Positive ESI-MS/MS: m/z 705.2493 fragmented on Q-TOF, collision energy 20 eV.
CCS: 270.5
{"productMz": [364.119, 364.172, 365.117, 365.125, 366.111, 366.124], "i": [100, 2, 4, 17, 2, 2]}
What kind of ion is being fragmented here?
[2M+Na]+
Suggest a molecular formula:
C16H23NO5S
